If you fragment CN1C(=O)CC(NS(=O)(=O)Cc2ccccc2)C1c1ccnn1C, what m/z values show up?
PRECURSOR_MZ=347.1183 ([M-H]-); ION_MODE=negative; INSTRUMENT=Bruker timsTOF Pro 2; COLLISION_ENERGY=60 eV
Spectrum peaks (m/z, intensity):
63.963 <291> [O2S-]  78.974 <999> [HNO2S-]  148.050 <24> [C7H6N3O-]  175.062 <215> [C8H7N4O-]
191.093 <146> [C9H11N4O-]  223.029 <91> [C8H7N4O2S-]
Collision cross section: 178.1
